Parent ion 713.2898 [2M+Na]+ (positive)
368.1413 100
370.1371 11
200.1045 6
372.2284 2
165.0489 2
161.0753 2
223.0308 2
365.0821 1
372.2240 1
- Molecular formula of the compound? C18H23N3O2S
- Annotated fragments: 200.1045 C11H15NNaO+
- Output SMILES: s1c(CNC(=O)NCC2(c3ccccc3OC)CC2)nc(C)c1C
- MS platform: Bruker timsTOF Pro 2
- Collision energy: 20/40/60 eV combined
- Collision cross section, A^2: 262.6
